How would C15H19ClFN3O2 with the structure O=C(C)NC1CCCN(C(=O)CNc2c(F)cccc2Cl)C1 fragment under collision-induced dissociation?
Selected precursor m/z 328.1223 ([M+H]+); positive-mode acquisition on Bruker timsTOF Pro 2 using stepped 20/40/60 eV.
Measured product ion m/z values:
75.0228 / 4
84.0808 / 46
95.0295 / 8
102.0342 / 7
111.0002 / 12
126.0918 / 7
143.1184 / 68
158.0172 / 100
286.1119 / 4
328.1227 / 33
CCS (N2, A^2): 171.2
